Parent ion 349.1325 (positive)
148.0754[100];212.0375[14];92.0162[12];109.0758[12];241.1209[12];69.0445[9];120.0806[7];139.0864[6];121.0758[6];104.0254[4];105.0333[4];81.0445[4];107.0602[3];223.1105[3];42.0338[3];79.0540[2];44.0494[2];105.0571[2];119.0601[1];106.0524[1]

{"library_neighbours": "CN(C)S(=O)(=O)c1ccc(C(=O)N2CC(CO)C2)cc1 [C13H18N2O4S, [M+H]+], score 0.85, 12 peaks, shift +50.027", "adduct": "[M+H]+", "candidate_formulas": "C12H25FO8S (-0.6 ppm), C16H20N4O3S (-1.1 ppm), C11H21ClN8OS (+1.3 ppm), C17H26Cl2O3 (-1.9 ppm), C13H18F2N4O5 (+2.0 ppm); 41 CHNOPSFCl formulas within 5 ppm", "formula": "C16H20N4O3S", "fragments": "212.0375 C9H10NO3S+; 148.0754 C9H10NO+; 92.0162 C2H6NOS+", "smiles": "CN(C)S(=O)(=O)c1ccc(C(=O)N2CC(Cn3ccnc3)C2)cc1", "instrument": "Orbitrap ID-X", "collision_energy": "60% (normalized)"}
